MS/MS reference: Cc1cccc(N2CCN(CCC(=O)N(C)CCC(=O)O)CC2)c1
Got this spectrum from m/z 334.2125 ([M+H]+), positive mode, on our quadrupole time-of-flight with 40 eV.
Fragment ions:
- above 30% of base peak: 146.0970 [C10H12N+] 174.1159 [C11H14N2+] 189.1392 [C12H17N2+]
- 5-30%: 70.0663 [C4H8N+] 118.0658 [C8H8N+]
- below 5%: 91.0548 [C7H7+]
